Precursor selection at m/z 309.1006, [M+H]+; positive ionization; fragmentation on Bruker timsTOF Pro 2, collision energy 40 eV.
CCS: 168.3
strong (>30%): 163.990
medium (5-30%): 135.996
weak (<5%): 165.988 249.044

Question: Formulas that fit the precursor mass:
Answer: C15H17ClN2O3 (+1.8 ppm), C11H18F2N4S2 (-2.5 ppm), C8H19F2N2O6P (-5.0 ppm); 55 CHNOPSFCl formulas within 10 ppm
Question: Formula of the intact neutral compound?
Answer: C15H17ClN2O3
Question: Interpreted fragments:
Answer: 163.990 C8H3ClNO+, 135.996 C7H3ClN+
Question: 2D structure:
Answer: COCCC1COCCN1C(=O)c1cc(C#N)ccc1Cl
